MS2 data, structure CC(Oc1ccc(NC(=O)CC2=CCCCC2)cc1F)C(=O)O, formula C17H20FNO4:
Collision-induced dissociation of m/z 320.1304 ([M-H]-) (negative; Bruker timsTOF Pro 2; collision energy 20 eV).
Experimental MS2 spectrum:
248.1101 (int. 100), 249.0340 (int. 18), 272.1294 (int. 15), 300.1233 (int. 3)
